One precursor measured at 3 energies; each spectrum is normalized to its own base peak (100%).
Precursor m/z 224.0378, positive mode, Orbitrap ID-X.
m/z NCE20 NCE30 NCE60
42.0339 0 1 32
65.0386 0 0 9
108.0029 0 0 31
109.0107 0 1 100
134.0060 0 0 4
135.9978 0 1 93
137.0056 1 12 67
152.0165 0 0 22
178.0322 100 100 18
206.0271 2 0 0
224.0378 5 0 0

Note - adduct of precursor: [M+H]+. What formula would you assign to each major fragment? 178.0322 C9H8NOS+; 152.0165 C7H6NOS+. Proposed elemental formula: C10H9NO3S. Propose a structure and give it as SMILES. CC(C(=O)O)n1sc2ccccc2c1=O.
